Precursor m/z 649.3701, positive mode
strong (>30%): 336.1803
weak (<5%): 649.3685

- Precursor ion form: [2M+Na]+
- Anyone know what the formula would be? C17H23N5O
- Peak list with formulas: 336.1803 C17H23N5NaO+
- Instrument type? Bruker timsTOF Pro 2
- Collision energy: stepped 20/40/60 eV
- CCS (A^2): 263.2
